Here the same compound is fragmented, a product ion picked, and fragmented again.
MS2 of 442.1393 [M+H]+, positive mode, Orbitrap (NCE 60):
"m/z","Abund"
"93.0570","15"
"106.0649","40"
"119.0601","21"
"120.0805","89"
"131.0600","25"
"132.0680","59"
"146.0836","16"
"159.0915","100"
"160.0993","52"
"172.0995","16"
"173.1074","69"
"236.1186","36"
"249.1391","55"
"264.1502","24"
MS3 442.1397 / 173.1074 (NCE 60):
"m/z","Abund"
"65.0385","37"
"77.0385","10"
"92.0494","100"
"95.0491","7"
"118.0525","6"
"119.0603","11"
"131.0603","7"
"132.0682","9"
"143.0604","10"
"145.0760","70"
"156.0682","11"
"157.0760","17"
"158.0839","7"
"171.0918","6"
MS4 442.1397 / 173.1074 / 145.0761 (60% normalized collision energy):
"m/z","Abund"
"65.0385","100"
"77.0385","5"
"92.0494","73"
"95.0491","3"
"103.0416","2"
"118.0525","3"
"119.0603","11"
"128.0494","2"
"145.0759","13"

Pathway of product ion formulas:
C23H22F2N3O2S+, minus C12H9F2NO2S gives C11H13N2+, minus C2H4 gives C9H9N2+
FORMULA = C23H21F2N3O2S
NAME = N-{2-[2-(1-ETHYL-1H-1,3-BENZODIAZOL-2-YL)ETHYL]PHENYL}-2,5-DIFLUOROBENZENE-1-SULFONAMIDE
SMILES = CCn1c(CCc2ccccc2NS(=O)(=O)c2cc(F)ccc2F)nc2ccccc21
